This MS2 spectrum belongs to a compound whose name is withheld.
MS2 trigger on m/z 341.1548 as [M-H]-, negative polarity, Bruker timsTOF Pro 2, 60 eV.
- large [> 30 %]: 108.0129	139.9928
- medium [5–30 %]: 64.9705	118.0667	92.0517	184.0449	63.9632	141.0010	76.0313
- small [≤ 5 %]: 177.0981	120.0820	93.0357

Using [M-H]-, the arithmetic 341.1548 + 1.0073 gives 342.1621 Da for M.
Searched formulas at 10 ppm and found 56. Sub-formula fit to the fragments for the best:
C11H21F3N6O3 -1.9 ppm, 78%
C16H26N2O4S +2.2 ppm, 99%
C14H23FN6OS -5.1 ppm, 81%
m/z 64.9705 fits C16H26N2O4S (as HO2S-) and rules out C14H23FN6OS.
Top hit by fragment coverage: C16H26N2O4S [+2.2 ppm, RDBE 5]
Explained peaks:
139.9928 C6H4O2S-, loss of C10H21N2O2
118.0667 C8H8N-, loss of C8H17NO4S
108.0129 C2H6NO2S-, loss of C14H19NO2
92.0517 C6H6N-, loss of C10H19NO4S
64.9705 HO2S-, loss of C16H24N2O2
Substructure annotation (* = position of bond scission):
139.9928 *c1ccc(S(*)(=O)=O)cc1
108.0129 *S(=O)(=O)NCC
Structure: CCNS(=O)(=O)c1ccc(C(=O)NCC(O)CC(C)(C)C)cc1 (C16H26N2O4S).
Note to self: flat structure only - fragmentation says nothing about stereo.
